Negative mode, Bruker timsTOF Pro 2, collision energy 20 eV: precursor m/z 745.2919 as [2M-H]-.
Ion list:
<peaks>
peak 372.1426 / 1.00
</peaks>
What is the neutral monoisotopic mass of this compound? 373.1489
MolecularFormula: C21H21F2NO3
